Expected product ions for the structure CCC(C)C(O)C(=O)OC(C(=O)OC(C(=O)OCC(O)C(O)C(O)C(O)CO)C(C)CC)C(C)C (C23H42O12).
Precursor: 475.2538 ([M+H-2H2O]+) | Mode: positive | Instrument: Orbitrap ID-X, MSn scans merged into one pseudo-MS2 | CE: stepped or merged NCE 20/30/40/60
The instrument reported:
55.054; 23 (C4H7+),
69.033; 49 (C4H5O+),
69.070; 65 (C5H9+),
73.064; 23 (C4H9O+),
83.049; 36 (C5H7O+),
87.080; 78 (C5H11O+),
129.054; 58 (C6H9O3+),
147.065; 38 (C6H11O4+),
159.138; 100 (C9H19O2+),
173.154; 38 (C10H21O2+),
215.128; 52 (C11H19O4+),
301.181; 39
